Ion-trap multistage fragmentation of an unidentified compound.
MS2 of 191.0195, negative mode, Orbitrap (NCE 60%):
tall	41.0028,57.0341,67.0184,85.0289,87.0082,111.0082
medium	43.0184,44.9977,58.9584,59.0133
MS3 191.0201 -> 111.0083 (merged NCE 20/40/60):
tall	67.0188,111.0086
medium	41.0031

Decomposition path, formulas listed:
C6H7O7- -(CH4O4)-> C5H3O3-
Question: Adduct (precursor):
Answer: [M-H]-
Question: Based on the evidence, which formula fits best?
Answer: C6H8O7
Question: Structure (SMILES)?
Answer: OC(=O)C(O)(CC(=O)O)CC(=O)O
Question: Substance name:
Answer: citric acid
